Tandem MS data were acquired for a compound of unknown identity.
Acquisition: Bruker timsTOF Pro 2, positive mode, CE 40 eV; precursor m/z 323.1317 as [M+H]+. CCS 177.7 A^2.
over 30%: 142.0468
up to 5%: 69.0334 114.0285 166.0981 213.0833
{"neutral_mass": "322.1241", "precursor_ion": "C15H17F2N4O2+", "fragments": "142.0468 C7H6F2N+", "formula": "C15H16F2N4O2", "rdbe": "9", "smiles": "CN(CC(=O)Nc1cc(F)cc(F)c1)Cc1noc(C2CC2)n1"}
